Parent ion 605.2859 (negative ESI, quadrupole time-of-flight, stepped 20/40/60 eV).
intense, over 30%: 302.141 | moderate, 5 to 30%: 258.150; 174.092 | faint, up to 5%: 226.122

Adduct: [2M-H]-
Neutral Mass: 303.1471
Formula: C17H21NO4
Fragments: 302.141 C17H20NO4-, 258.150 C16H20NO2-, 174.092 C11H12NO-
Groups: carboxylic acid; amide; methoxy; benzene ring; pyrrolidine
Smiles: COC1(C(=O)O)CCN(C(=O)C2CCc3ccccc3C2)C1
